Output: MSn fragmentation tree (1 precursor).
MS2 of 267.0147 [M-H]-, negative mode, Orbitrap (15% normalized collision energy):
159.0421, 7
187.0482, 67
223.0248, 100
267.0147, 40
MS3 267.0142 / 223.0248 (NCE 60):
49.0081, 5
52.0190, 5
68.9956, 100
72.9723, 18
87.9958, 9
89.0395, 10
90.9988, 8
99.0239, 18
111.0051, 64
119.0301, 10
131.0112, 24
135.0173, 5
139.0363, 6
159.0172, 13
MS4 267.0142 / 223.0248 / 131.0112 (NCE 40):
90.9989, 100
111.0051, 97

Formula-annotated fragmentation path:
C9H7ClF3N2O2-, minus CO2 gives C8H7ClF3N2-
FORMULA: C9H8ClF3N2O2
SMILES: O=C(O)Cn1nc(C(F)(F)F)c(Cl)c1C1CC1
